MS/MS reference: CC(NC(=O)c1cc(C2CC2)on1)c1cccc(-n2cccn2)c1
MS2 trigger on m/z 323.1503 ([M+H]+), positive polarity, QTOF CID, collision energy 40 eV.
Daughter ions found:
93.0454; 3 <C5H5N2+>
103.0546; 8 <C8H7+>
117.0705; 6
118.0674; 2 <C8H8N+>
127.0551; 4
129.0577; 3 <C9H7N+>
130.0654; 12 <C9H8N+>
136.0397; 14 <C7H6NO2+>
143.0734; 6
144.0812; 24
154.0655; 5 <C11H8N+>
155.0627; 3 <C10H7N2+>
156.0683; 19 <C10H8N2+>
169.0763; 3 <C11H9N2+>
171.0919; 100 <C11H11N2+>
CCS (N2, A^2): 177.8
